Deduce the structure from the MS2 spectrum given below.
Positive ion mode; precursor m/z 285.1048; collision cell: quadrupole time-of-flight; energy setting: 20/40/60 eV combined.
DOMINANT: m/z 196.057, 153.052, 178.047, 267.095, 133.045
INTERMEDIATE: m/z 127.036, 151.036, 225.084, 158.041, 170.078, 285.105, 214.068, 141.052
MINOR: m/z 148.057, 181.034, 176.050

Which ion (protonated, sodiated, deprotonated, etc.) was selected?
[M+H]+
Monoisotopic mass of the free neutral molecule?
284.0972
Precursor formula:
C13H15F2N2O3+
Suggest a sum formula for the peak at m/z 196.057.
C10H8F2NO+
Which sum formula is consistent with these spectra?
C13H14F2N2O3
Output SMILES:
O=C(O)CCNC(=O)N1CCc2c(F)cc(F)cc2C1
